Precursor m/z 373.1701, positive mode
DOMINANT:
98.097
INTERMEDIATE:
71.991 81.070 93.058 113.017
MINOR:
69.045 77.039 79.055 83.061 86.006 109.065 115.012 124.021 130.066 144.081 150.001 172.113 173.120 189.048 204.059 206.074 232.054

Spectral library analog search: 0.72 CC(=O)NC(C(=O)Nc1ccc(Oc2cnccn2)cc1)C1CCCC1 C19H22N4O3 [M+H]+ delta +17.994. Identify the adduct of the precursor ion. [M+H]+. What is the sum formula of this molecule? C19H24N4O2S. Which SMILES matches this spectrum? c1cc(NC(=O)C2(NC(C)=O)CCCCC2)ccc1Sc1nccn1C. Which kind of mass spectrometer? Bruker timsTOF Pro 2. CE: 60 eV. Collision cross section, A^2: 199.3.
